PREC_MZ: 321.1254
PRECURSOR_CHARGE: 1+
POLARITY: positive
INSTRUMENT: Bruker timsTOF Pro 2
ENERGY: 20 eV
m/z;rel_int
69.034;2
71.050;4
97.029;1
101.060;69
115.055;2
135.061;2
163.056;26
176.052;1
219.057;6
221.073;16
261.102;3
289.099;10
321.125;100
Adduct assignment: [M+H]+. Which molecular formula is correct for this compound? C16H17FN2O4. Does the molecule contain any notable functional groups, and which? methoxy, benzene ring, aryl fluoride. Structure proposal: COC1(c2nnc(C3(Oc4ccccc4F)CC3)o2)CCOC1.
